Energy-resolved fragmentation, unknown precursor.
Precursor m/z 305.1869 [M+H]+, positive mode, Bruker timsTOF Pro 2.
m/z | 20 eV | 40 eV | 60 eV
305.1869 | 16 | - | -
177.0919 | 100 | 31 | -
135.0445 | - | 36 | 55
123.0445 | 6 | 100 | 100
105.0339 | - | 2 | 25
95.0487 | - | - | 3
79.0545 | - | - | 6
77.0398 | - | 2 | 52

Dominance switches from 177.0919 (C11H13O2+) to 123.0445 (C7H7O2+) across the collision energy range.
1. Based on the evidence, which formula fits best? C17H24N2O3
2. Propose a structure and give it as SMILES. CC(=O)NC1CCN(Cc2ccc3c(c2)OCCCCO3)C1
